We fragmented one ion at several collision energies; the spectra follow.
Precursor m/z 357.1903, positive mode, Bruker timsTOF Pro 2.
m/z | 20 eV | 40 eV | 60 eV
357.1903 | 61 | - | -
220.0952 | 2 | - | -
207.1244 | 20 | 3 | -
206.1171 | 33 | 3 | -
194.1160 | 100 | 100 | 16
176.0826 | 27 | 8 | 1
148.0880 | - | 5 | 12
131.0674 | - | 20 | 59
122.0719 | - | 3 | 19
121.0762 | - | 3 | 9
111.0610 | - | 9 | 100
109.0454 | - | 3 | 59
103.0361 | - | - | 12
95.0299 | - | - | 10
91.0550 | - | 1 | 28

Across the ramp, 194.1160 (C9H15F3N+) is the base peak at the low end and 111.0610 (C7H8F+) at the high end.
Which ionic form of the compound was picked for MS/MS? [M+H]+
Major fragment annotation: 207.1244 C10H15N4O+; 194.1160 C9H15F3N+; 176.0826 C9H10N3O+; 131.0674 C7H9F2+; 111.0610 C7H8F+; 109.0454 C7H6F+; 103.0361 C5H5F2+
Elemental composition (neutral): C17H23F3N4O
Which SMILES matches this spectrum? c1nn(C)c(C)c1-c1cc(CN(C)C2CCCCC2C(F)(F)F)on1
